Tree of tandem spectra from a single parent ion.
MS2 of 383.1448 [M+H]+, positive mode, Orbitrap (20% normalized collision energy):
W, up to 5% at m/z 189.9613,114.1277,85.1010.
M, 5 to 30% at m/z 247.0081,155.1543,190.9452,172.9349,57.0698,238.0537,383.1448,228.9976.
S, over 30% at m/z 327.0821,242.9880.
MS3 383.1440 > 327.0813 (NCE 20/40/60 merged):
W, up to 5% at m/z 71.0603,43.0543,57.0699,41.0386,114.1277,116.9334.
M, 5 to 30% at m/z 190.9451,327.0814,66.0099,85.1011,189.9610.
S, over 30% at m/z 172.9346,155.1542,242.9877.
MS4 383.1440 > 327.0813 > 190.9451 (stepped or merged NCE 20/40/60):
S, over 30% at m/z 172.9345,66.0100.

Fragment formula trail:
C17H28BrN4O+ -(C4H8)-> C13H20BrN4O+
Question: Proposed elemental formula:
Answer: C17H27BrN4O
Question: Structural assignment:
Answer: CCC(CC)CN(CCC#N)C(=O)c1nn(C(C)(C)C)cc1Br
